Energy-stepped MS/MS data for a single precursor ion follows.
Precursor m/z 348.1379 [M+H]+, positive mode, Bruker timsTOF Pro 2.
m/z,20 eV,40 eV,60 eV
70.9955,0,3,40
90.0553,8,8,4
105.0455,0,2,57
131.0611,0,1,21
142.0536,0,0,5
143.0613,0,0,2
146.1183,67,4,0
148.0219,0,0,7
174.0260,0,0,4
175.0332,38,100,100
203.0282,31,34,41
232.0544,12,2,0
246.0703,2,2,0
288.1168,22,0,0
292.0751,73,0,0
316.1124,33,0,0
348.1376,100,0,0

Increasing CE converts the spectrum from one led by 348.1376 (C17H22N3O3S+) to one led by 175.0332 (C9H7N2S+).
Assigned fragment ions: 316.1124 C16H18N3O2S+, 292.0751 C13H14N3O3S+, 288.1168 C15H18N3OS+, 232.0544 C11H10N3OS+, 203.0282 C10H7N2OS+, 175.0332 C9H7N2S+, 146.1183 C7H16NO2+. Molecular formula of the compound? C17H21N3O3S. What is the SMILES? CCC(C)N(CC(=O)OC)C(=O)Cc1csc(-c2cccnc2)n1.
